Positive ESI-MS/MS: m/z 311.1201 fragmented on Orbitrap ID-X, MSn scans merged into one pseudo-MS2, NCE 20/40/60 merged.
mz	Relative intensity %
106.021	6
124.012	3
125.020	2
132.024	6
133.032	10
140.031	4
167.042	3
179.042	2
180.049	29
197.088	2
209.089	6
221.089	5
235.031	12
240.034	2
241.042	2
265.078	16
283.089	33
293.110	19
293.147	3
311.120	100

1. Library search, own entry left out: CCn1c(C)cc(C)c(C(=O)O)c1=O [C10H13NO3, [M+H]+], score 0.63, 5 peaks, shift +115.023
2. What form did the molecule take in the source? [M+H]+
3. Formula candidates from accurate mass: C15H16F2N2O3 (-0.2 ppm), C9H17F2N6O2P (+3.1 ppm), C8H13F3N8O2 (+4.7 ppm); 26 CHNOPSFCl formulas within 5 ppm
4. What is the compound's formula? C15H16F2N2O3
5. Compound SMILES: CCCNc1c(F)cc2c(=O)c(C(=O)O)cn(CC)c2c1F
